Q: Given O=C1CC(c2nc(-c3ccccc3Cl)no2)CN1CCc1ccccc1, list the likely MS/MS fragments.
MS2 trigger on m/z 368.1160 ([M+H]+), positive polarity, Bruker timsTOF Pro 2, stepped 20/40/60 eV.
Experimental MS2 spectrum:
peaks:
  77.040: 8  # C6H5+
  79.055: 8  # C6H7+
  103.055: 10  # C8H7+
  105.071: 100  # C8H9+
  117.071: 3  # C9H9+
  134.097: 11  # C9H12N+
  153.022: 3  # C7H6ClN2+
  188.108: 33  # C12H14NO+
  216.102: 10
  368.117: 62  # C20H19ClN3O2+
Collision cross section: 182.6
